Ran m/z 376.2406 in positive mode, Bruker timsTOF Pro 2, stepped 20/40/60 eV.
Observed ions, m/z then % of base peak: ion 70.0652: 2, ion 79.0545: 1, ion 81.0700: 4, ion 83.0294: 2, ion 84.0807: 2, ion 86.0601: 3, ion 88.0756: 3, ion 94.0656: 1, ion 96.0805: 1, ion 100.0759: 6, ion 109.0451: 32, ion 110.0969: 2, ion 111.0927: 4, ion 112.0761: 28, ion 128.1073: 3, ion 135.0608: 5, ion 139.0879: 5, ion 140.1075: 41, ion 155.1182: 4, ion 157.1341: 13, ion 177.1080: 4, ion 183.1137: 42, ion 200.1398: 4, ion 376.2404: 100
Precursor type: [M+H]+. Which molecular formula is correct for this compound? C21H30FN3O2. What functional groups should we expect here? tertiary amine; urea; benzene ring; morpholine; aryl fluoride. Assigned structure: O=C(NCC1(N2CCOCC2)CC1)NC(c1cccc(F)c1)C1CCCC1.
